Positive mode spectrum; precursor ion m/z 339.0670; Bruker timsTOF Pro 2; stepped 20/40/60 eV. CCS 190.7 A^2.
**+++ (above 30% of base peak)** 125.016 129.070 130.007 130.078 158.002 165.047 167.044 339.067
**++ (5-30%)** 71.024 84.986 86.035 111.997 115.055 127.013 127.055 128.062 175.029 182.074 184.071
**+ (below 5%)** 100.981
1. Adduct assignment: [M+H]+
2. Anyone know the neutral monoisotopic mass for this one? 338.0604
3. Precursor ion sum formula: C14H16ClN4O2S+
4. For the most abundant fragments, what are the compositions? 165.047 C10H10Cl+, 158.002 C4H4N3O2S+, 130.078 C10H10+, 130.007 C3H4N3OS+, 129.070 C10H9+, 128.062 C10H8+, 125.016 C7H6Cl+, 115.055 C9H7+
5. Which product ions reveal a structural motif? 125.016 = chlorobenzyl
6. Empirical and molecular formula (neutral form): C14H15ClN4O2S
7. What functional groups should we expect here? amide, thioether, benzene ring, aryl chloride
8. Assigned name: N-[3-(3-chlorophenyl)cyclobutyl]-2-[(5-oxo-4,5-dihydro-1H-1,2,4-triazol-3-yl)sulfanyl]acetamide
9. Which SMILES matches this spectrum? O=C(CSc1n[nH]c(=O)[nH]1)NC1CC(c2cccc(Cl)c2)C1
